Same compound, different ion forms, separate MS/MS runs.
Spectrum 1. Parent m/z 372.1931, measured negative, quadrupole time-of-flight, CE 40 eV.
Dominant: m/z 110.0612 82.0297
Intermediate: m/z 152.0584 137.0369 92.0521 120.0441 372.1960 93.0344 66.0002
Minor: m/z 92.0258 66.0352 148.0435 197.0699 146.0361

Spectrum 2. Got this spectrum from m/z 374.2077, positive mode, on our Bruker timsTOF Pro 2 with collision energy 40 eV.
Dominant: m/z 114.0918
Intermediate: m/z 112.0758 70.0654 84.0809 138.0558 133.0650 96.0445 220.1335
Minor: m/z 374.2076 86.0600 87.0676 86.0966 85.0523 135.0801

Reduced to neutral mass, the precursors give 373.2004 from 372.1931 as [M-H]-; 373.2004 from 374.2077 as [M+H]+.
Formula: C20H27N3O4
Fragments: from the [M-H]- precursor, 152.0584 C7H8N2O2-; 137.0369 C6H5N2O2-; 110.0612 C6H8NO-; 92.0521 C6H6N-; 82.0297 C4H4NO-
Smiles: c1(C(=O)NCc2cccc(OCCN3CCOCC3)c2)c(CC)noc1C
